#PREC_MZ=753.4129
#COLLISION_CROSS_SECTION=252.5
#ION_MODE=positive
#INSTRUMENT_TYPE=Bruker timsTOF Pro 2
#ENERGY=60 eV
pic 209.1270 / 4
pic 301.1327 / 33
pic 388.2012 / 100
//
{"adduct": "[2M+Na]+", "formula": "C19H28FN3O3", "fragments": "388.2012 C19H28FN3NaO3+, 301.1327 C15H19FN2NaO2+, 209.1270 C9H18N2NaO2+", "rdbe": "7", "smiles": "Cc1ccc(C(C)NC(=O)N2CCCC(O)(CC(=O)N(C)C)C2)cc1F"}
